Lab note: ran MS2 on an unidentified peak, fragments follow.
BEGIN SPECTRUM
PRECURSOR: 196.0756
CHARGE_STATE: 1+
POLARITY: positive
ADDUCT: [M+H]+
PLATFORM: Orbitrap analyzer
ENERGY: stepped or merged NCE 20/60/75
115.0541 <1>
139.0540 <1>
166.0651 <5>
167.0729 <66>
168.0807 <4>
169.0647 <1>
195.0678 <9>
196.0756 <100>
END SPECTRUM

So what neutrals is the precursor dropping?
CO (carbon monoxide) to 168.0807; CH2O (formaldehyde) to 166.0651
Suggest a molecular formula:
C13H9NO
Please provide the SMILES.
c1ccc2[nH]c3ccccc3c(=O)c2c1
Compound:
acridone
